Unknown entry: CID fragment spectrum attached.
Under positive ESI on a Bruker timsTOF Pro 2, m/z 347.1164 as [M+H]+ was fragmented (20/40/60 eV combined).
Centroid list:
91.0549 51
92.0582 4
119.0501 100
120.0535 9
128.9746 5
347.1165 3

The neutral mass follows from [M+H]+ as 347.1164 - 1.0073 = 346.1091 Da.
Accurate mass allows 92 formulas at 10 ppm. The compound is C18H19ClN2O3 (+2.0 ppm, 10 rings plus double bonds).
Peak-by-peak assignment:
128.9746 C5H2ClO2+, loss of C13H18N2O
119.0501 C8H7O+, loss of C10H13ClN2O2
91.0549 C7H7+, loss of C11H13ClN2O3
Bond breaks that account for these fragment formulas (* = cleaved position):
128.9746 *C(=O)c1ccc(Cl)o1
119.0501 *C(=O)c1ccccc1C
91.0549 *c1ccccc1C
Annotation: Cc1ccccc1C(=O)NC1CCN(C(=O)c2ccc(Cl)o2)CC1, C18H19ClN2O3
